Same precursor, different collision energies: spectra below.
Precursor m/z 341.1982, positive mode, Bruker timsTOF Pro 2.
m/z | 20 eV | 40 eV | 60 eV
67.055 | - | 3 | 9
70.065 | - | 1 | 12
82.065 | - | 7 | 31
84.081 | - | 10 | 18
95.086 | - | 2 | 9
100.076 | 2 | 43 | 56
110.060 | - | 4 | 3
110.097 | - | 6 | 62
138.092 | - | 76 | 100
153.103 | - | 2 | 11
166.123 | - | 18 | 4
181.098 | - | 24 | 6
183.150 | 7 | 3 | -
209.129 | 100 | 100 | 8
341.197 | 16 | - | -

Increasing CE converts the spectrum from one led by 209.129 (C11H17N2O2+) to one led by 138.092 (C8H12NO+).
What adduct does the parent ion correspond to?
[M+H]+
Peak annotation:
209.129 C11H17N2O2+; 181.098 C9H13N2O2+; 166.123 C10H16NO+; 153.103 C8H13N2O+; 138.092 C8H12NO+; 110.097 C7H12N+; 100.076 C5H10NO+; 84.081 C5H10N+
What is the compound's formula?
C19H24N4O2
Translate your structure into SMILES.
N#Cc1cccc(CNC(=O)N2CCC(N3CCCCC3=O)CC2)c1
